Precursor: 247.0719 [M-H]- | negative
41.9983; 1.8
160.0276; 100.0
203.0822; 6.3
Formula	C12H12N2O4
Fragments	203.0822 C11H11N2O2-; 160.0276 C8H4N2O2-
Neutral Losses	CO2 (carbon dioxide) to 203.0822
Rdbe	8
Smiles	CC(C)C(C(=O)O)N1C(=O)c2ccncc2C1=O
Instrument	Orbitrap ID-X, MSn scans merged into one pseudo-MS2
Collision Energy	stepped or merged NCE 15/20/40/60
